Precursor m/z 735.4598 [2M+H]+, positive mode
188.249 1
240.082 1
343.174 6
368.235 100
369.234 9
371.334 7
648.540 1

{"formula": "C22H29N3O2", "fragments": "368.235 C22H30N3O2+", "smiles": "O=C(c1ccc(N2CCCC2=O)cc1)N1CCC2C(CCCN2C2CC2)C1", "instrument": "Bruker timsTOF Pro 2", "collision_energy": "40 eV", "ccs": "275.2"}
